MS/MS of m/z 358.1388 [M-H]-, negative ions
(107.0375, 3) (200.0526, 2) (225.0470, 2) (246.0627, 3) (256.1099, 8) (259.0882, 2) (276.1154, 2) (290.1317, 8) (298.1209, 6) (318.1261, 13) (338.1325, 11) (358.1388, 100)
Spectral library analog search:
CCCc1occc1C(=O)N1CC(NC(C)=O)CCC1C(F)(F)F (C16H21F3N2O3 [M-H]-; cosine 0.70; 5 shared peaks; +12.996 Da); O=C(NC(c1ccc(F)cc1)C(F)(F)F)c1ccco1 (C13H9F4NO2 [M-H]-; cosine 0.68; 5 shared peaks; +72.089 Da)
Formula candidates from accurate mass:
C11H26FN5O3S2 (-0.1 ppm), C16H20F3N3O3 (+1.1 ppm), C15H25ClF3NO3 (-4.0 ppm), C10H21F3N7O2P (+4.0 ppm), C17H27FNO2PS (-6.5 ppm); 71 CHNOPSFCl formulas within 10 ppm
Which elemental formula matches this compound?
C16H20F3N3O3
What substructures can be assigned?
amide; methoxy; pyridine; piperidine; trifluoromethyl
Propose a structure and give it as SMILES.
COc1cc(C(=O)N2CC(NC(C)=O)CCC2C(F)(F)F)cc(C)n1
MS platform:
Bruker timsTOF Pro 2
Collision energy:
20/40/60 eV combined
CCS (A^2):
178.5
